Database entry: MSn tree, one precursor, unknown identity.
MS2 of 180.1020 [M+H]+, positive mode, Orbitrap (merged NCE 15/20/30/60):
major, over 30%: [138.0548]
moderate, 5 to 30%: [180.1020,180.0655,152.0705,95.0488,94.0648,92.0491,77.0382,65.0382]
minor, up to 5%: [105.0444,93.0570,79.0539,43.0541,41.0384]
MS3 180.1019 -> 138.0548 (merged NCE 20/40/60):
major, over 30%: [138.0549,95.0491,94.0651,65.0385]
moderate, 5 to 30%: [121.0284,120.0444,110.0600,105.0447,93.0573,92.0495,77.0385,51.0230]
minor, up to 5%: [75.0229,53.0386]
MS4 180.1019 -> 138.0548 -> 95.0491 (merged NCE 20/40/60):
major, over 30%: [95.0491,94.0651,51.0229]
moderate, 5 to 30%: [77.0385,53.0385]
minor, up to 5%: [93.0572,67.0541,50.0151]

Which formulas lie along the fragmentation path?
C10H14NO2+ -(C3H6)-> C7H8NO2+ -(CHNO)-> C6H7O+
formula	C10H13NO2
name	3-[(propan-2-yl)amino]benzoic acid
smiles	CC(C)Nc1cccc(C(=O)O)c1
